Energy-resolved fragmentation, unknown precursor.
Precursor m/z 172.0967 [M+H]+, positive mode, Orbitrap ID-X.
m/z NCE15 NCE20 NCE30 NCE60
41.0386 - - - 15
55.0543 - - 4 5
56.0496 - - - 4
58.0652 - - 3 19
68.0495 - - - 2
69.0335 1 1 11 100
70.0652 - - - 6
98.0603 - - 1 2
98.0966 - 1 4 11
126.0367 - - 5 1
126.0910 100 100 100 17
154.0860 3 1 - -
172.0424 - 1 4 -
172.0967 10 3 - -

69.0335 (C4H5O+) becomes the base peak at high energy, while 126.0910 (C7H12NO+) holds that role at low energy.
FORMULA: C8H13NO3
SMILES: CCC(C(=O)O)N1CCCC1=O
NAME: 2-(2-oxopyrrolidin-1-yl)butanoic Acid
